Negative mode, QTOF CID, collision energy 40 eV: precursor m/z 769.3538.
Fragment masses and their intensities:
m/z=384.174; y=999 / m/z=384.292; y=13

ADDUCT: [2M-H]-
FORMULA: C21H24FN3O3
